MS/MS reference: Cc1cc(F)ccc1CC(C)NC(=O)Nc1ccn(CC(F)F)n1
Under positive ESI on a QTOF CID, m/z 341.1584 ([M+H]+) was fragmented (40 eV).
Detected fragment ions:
123.0609 100
174.0479 30
151.0928 7
148.0688 6
154.0423 6
103.0548 3
Ion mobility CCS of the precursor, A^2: 171.6
